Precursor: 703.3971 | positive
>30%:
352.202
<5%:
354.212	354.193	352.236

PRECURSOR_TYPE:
[2M+H]+
exact_mass_neutral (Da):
351.1947
Molecular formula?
C21H25N3O2
What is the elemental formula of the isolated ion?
C42H51N6O4+
Peak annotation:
352.202 C21H26N3O2+
Instrument:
Bruker timsTOF Pro 2
Energy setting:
20 eV
CCS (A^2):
267.3
